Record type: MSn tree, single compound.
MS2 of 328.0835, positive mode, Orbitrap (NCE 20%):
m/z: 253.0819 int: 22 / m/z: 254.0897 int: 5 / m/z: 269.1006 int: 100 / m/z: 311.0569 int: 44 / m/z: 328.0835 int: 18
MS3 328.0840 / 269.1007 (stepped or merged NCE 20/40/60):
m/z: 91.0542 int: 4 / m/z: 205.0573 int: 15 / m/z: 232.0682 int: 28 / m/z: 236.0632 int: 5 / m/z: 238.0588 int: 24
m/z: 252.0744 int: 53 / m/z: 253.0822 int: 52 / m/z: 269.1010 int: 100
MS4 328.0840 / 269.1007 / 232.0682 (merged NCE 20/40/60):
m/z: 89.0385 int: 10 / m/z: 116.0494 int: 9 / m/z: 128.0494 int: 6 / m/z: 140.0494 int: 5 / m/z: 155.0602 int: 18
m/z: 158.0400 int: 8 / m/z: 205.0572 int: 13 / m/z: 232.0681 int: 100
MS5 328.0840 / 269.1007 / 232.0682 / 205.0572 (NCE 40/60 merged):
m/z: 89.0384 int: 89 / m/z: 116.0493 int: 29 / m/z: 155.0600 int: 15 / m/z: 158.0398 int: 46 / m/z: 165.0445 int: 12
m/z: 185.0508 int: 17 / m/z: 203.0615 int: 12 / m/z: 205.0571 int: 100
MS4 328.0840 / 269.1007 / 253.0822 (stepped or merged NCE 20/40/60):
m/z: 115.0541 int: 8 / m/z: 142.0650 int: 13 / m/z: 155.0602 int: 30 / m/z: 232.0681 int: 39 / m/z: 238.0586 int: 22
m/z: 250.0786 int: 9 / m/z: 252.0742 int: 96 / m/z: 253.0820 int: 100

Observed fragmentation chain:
C13H13F3N5S+, minus CHNS gives C12H12F3N4+, minus FH4N gives C12H8F2N3+, minus CHN gives C11H7F2N2+
C13H13F3N5S+, minus CHNS gives C12H12F3N4+, minus H2N gives C12H10F3N3+
{"adduct": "[M+H]+", "formula": "C13H12F3N5S", "smiles": "Cc1cccc(-c2cc(C(F)(F)F)nc(NNC(N)=S)n2)c1"}
